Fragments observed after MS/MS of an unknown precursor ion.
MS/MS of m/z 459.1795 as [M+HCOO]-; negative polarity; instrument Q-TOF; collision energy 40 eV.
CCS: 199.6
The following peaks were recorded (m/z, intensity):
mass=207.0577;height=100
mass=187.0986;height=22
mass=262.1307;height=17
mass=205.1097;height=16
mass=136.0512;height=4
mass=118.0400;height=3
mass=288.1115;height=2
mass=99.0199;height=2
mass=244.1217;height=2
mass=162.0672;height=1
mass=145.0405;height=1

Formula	C20H23FN6O3
Rdbe	12
Smiles	C(NC(=O)NCC(=O)N1CCN(c2ncccc2C(N)=O)CC1)c1ccc(F)cc1
